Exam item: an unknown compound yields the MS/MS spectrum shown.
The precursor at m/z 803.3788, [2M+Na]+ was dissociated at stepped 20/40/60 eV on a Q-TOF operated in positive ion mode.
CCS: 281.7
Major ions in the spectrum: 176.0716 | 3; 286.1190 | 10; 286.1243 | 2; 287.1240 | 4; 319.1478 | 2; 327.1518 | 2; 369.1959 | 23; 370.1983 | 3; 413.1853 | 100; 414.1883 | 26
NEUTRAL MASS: 390.1955
PRECURSOR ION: C42H54F2N4NaO8+
FORMULA: C21H27FN2O4
RDBE: 9
GROUPS: carboxylic acid, amide, tertiary amine, benzene ring, piperidine, pyrrolidine, aryl fluoride
SMILES: O=C(O)C1CCC(C(=O)N2CCC(OCc3ccc(F)cc3)CC2)N1C1CC1
